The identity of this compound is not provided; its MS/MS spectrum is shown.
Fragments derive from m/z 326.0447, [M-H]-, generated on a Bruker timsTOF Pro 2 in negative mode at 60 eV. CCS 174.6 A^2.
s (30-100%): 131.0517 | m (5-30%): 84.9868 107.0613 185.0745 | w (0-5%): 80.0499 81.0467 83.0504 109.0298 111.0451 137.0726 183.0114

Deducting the [M-H]- adduct from the precursor gives 326.0447 + 1.0073 = 327.0520 Da.
Mass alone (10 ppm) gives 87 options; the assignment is C13H14FN3O2S2, error +2.5 ppm, RDBE 8.
Major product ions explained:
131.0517 C6H8FO2-, loss of C7H5N3S2
111.0451 C6H7O2-, loss of C7H6FN3S2
84.9868 C2HN2S-, loss of C11H12FNO2S
Q: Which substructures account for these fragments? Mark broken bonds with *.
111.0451 *C(=O)C1(*)CCOCC1
84.9868 *c1nsc(*)n1
All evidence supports C13H14FN3O2S2 with the connectivity C(=O)(Nc1nc(-c2cccs2)ns1)C1(CF)CCOCC1.
